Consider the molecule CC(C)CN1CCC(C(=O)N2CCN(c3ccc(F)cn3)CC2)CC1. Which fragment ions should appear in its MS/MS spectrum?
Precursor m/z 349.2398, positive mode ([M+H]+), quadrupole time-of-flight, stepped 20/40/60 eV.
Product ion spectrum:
Tall, >30%: 349.2407 [C19H30FN4O+], 168.1391 [C10H18NO+]
Medium, 5-30%: 140.1444 [C9H18N+], 112.0765 [C6H10NO+], 84.0810 [C5H10N+], 94.0659, 139.0675 [C7H8FN2+]
Short, <5%: 138.1285 [C9H16N+], 165.0826 [C9H10FN2+], 150.1288, 182.1094 [C9H13FN3+], 82.0653 [C5H8N+]
Collision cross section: 188.6
